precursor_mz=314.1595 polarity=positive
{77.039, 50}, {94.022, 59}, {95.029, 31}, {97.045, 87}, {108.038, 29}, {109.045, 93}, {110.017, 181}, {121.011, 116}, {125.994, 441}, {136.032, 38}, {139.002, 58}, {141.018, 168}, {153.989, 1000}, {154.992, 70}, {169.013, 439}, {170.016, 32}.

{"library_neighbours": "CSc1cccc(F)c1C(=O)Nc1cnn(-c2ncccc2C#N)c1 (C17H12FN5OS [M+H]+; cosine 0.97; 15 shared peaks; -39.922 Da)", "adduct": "[M+H]+", "formula": "C16H24FNO2S", "precursor_ion": "C16H25FNO2S+", "fragments": "169.013 C8H6FOS+; 153.989 C7H3FOS+; 125.994 C6H3FS+", "groups": "amide, alcohol, thioether, benzene ring, aryl fluoride", "smiles": "N(C(=O)c1c(F)cccc1SC)C(CO)CCC(C)(C)C", "instrument": "Bruker timsTOF Pro 2", "collision_energy": "60 eV"}
